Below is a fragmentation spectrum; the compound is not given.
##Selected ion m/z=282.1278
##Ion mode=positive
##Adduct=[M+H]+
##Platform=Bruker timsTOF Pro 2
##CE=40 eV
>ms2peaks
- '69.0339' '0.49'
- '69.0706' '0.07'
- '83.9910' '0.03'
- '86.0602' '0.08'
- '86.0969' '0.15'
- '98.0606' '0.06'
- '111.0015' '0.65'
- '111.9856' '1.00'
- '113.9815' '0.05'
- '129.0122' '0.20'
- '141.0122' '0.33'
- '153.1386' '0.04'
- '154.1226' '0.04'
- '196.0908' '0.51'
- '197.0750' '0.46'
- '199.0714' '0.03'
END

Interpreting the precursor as [M+H]+ gives M = 282.1278 - 1.0073, i.e. 281.1205 Da.
How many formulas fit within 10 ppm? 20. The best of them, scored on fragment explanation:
C10H20FN3O3S -1.5 ppm, 23%
C13H19N3O2S +2.6 ppm, 94%
C12H21ClFNO3 +4.0 ppm, 65%
C11H21FNO4P +4.6 ppm, 42%
C10H17F2N3O4 +6.4 ppm, 31%
Alternative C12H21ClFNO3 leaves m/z 111.9856 unexplained; C13H19N3O2S annotates it as C4H2NOS+.
Best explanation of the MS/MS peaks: C13H19N3O2S (+2.6 ppm, RDBE 6).
Product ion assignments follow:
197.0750 C9H13N2OS+, loss of C4H7NO
196.0908 C9H14N3S+, loss of C4H6O2
141.0122 C5H5N2OS+, loss of C8H15NO
129.0122 C4H5N2OS+, loss of C9H15NO
111.9856 C4H2NOS+, loss of C9H18N2O
111.0015 C4H3N2S+, loss of C9H17NO2
86.0969 C5H12N+, loss of C8H8N2O2S
86.0602 C4H8NO+, loss of C9H12N2OS
69.0339 C4H5O+, loss of C9H15N3OS
Give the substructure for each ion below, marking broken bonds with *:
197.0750 *CC(NC(=O)c1cscn1)C(C)C
141.0122 *C(*)NC(=O)c1cscn1
129.0122 *NC(=O)c1cscn1
111.9856 *C(=O)c1cscn1
Confirmed: CC(C)C(CNC(=O)C1CC1)NC(=O)c1cscn1 (C13H19N3O2S).
